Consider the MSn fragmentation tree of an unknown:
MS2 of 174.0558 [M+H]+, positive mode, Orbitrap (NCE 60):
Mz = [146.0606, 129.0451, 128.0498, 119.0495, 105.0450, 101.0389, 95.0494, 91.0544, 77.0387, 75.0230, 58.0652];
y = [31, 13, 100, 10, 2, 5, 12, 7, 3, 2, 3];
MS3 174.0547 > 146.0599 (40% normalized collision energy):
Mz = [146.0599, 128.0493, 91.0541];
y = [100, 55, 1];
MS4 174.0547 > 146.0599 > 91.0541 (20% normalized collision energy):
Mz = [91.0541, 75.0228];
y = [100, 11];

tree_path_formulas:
C10H8NO2+ -(CO)-> C9H8NO+ -(C2HNO)-> C7H7+
1. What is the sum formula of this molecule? C10H7NO2
2. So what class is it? Organoheterocyclic compounds > Quinolines and derivatives > Quinoline carboxylic acids
3. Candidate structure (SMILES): O=C(O)c1ccc2ccccc2n1
4. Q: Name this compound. Quinoline-2-carboxylic acid
